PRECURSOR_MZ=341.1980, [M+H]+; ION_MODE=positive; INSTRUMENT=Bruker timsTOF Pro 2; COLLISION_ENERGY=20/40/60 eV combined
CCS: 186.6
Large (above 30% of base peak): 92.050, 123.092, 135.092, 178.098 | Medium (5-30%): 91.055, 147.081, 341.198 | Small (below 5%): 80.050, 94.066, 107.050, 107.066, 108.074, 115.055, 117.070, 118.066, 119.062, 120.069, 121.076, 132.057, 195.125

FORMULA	C19H24N4O2
FRAGMENTS	178.098 C9H12N3O+; 135.092 C8H11N2+; 123.092 C7H11N2+
SMILES	COc1cccc2c1CCC2NC(=O)NCc1cccnc1N(C)C
